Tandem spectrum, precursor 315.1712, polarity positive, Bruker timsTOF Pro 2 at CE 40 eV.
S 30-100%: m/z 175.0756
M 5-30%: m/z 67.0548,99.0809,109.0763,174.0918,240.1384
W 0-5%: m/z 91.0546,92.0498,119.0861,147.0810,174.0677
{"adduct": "[M+H]+", "formula": "C18H22N2O3", "smiles": "COC1(c2noc(-c3cc4c(cc3O)CCCC4)n2)CCCC1"}
